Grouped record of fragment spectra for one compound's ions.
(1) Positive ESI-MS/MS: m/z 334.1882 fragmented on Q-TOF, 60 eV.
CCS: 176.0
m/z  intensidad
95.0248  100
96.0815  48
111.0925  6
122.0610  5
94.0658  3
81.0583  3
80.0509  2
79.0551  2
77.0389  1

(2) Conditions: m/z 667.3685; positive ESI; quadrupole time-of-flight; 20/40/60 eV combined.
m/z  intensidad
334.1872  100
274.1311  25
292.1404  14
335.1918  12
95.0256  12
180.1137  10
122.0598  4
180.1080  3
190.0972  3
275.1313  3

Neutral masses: 333.1809 from 334.1882 as [M+H]+, 333.1806 from 667.3685 as [2M+H]+.
FORMULA: C16H23N5O3
FRAGMENTS: from the [M+H]+ precursor, 122.0610 C7H8NO+; 111.0925 C6H11N2+; 96.0815 C6H10N+; 95.0248 C4H3N2O+
SMILES: Cc1noc(CC2(O)CCCN(C(=O)c3ccnn3C(C)C)C2)n1
NAME: 3-[(3-methyl-1,2,4-oxadiazol-5-yl)methyl]-1-[1-(propan-2-yl)-1H-pyrazole-5-carbonyl]piperidin-3-ol
